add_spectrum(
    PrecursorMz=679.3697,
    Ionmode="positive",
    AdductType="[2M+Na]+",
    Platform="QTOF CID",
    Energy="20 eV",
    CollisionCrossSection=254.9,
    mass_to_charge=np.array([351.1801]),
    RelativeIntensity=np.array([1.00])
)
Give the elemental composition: C18H24N4O2.
